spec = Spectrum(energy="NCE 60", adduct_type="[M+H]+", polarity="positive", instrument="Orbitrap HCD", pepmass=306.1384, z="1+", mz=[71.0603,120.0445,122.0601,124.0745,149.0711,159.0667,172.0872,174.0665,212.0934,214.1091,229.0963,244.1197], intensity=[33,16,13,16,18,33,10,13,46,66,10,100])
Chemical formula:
C14H19N5OS
What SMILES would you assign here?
CCSC(C)c1nc(N)nc(Nc2ccccc2OC)n1
